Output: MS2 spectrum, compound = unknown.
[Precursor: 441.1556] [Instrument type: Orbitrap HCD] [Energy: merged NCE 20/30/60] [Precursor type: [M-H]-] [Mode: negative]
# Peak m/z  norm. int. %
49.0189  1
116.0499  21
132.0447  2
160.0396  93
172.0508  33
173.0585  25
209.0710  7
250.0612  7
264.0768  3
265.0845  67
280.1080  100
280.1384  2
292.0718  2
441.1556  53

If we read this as [M-H]-, the neutral should be 441.1556 + 1.0073 = 442.1629 Da.
Candidates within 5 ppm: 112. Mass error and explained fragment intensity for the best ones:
C20H22F4N4O3 +0.2 ppm, 96%
C19H23N8O3P -0.4 ppm, 100%
C18H19FN10O3 +0.7 ppm, 100%
C20H23ClN8O2 -0.8 ppm, 100%
C25H22N4O4 -2.8 ppm, 99%
Candidate C25H22N4O4 preferred (-2.8 ppm, RDBE 17); candidates such as C19H23N8O3P achieve the same coverage only with more heteroatom kinds.
Product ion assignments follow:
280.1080 C16H14N3O2-, loss of C9H7NO2
173.0585 C9H7N3O-, loss of C16H14NO3
172.0508 C9H6N3O-, loss of C16H15NO3
160.0396 C9H6NO2-, loss of C16H15N3O2
116.0499 C8H6N-, loss of C17H15N3O4
Candidate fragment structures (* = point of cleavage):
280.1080 *Nc1ccc2nc(C)n(-c3ccc(OC)cc3)c(=O)c2c1
173.0585 *Nc1ccc2nc(C)n(*)c(=O)c2c1
172.0508 *Nc1ccc2nc(C)n(*)c(=O)c2c1
160.0396 *C(=O)CNC(=O)c1ccccc1
The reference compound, COc1ccc(-n2c(C)nc3ccc(NC(=O)CNC(=O)c4ccccc4)cc3c2=O)cc1, has the formula C25H22N4O4.
